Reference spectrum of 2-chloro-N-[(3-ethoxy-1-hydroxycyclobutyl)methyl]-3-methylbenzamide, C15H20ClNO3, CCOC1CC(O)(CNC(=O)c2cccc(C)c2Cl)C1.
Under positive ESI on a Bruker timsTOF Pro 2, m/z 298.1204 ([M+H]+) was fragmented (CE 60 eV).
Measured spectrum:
m/z	82.066	89.039	99.000	125.016	153.011
RA	0.03	0.34	0.20	1.00	0.20
annotation	C5H8N+	C7H5+	-	C7H6Cl+	C8H6ClO+
Ion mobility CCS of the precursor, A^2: 168.3
